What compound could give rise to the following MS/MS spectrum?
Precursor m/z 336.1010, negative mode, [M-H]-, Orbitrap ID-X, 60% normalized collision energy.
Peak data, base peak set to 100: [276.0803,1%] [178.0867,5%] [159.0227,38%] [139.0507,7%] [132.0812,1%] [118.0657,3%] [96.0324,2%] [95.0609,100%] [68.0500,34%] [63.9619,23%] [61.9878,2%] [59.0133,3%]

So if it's [M-H]-, the molecule itself is 336.1010 + 1.0073 = 337.1083 Da.
formula_candidates=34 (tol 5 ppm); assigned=C15H19N3O4S; error=-4.0 ppm; rdbe=8
Annotated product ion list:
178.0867 C10H12NO2-, loss of C5H6N2O2S
159.0227 C5H7N2O2S-, loss of C10H11NO2
95.0609 C5H7N2-, loss of C10H11NO4S
63.9619 O2S-, loss of C15H18N3O2
With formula C15H19N3O4S, the structure that explains the spectrum is Cc1cnn(C)c1S(=O)(=O)Nc1ccc(CCCC(=O)O)cc1.
